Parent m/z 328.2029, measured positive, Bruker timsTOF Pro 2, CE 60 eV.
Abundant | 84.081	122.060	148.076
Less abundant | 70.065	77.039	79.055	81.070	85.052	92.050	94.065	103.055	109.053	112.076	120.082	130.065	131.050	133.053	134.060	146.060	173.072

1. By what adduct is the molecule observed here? [M+H]+
2. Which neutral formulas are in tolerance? C9H26FN9OS (-2.7 ppm), C19H25N3O2 (+2.9 ppm), C16H29ClF3N (+4.8 ppm), C16H29N3O2S (-7.4 ppm); 27 CHNOPSFCl formulas within 10 ppm
3. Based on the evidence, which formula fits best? C19H25N3O2
4. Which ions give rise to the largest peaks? 148.076 C9H10NO+, 122.060 C7H8NO+, 84.081 C5H10N+
5. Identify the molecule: 3-({3-[2-oxo-2-(pyrrolidin-1-yl)ethoxy]phenyl}amino)cyclohexane-1-carbonitrile
6. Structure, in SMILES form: N#CC1CCCC(Nc2cccc(OCC(=O)N3CCCC3)c2)C1
